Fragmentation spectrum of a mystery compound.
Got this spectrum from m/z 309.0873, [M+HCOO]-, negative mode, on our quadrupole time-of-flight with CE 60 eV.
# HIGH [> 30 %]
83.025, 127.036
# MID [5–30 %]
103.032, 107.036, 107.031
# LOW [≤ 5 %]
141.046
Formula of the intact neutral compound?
C11H12F4N2O
Which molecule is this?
3-(2,2-difluoroethyl)-1-[2-(3,4-difluorophenyl)ethyl]urea
Canonical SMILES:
O=C(NCCc1ccc(F)c(F)c1)NCC(F)F
